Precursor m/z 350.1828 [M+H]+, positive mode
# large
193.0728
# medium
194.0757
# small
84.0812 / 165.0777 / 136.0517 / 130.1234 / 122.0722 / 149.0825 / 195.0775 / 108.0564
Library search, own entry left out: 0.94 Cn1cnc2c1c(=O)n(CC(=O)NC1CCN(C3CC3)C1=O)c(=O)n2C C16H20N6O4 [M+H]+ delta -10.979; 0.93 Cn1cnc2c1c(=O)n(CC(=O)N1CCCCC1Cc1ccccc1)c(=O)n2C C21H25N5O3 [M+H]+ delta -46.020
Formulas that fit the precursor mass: C16H29ClFN3S (+0.1 ppm), C16H23N5O4 (+1.5 ppm), C15H28ClN3O4 (-3.8 ppm), C15H27NO8 (+5.3 ppm), C14H20FN9O (-5.6 ppm); 33 CHNOPSFCl formulas within 10 ppm
Composition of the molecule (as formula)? C16H23N5O4
Top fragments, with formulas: 193.0728 C8H9N4O2+; 165.0777 C7H9N4O+; 84.0812 C5H10N+
Anyone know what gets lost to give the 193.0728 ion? C8H15NO2
Any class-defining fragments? 84.0812 = tetrahydropyridinium (piperidine type)
Substructures: amide; piperidine; imidazole; pyrimidine
What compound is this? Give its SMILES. CCOC1CCCN(C(=O)Cn2c(=O)c3c(ncn3C)n(C)c2=O)C1
Instrument: Bruker timsTOF Pro 2
Collision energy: 40 eV
CCS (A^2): 176.9
